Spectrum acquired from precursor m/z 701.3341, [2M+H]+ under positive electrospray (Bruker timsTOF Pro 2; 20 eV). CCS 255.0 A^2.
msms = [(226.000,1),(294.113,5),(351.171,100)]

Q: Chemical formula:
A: C21H22N2O3
Q: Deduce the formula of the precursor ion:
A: C42H45N4O6+
Q: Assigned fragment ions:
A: 351.171 C21H23N2O3+; 294.113 C18H16NO3+
Q: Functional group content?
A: amide; benzene ring
Q: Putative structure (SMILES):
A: Cc1ccc2c(c1)N(C(=O)c1cccc(C(=O)NC3CC3)c1)CC(C)O2
